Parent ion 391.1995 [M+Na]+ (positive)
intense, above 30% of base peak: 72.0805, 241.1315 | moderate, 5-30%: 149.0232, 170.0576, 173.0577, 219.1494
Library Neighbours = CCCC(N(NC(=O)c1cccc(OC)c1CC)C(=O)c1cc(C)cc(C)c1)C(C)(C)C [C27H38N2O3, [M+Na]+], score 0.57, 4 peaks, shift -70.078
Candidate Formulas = C13H30FN6O3P (+0.5 ppm), C22H28N2O3 (+0.8 ppm), C21H33ClO3 (-4.2 ppm), C17H37ClN2S2 (+4.4 ppm), C15H25FN8O2 (+5.0 ppm); 22 CHNOPSFCl formulas within 5 ppm
Formula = C22H28N2O3
Rdbe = 10
Smiles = c1ccc(OC)c(C)c1C(=O)NN(C(=O)c1cc(C)cc(C)c1)C(C)(C)C
Name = Methoxyfenozide
Instrument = Orbitrap ID-X
Collision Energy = NCE 30
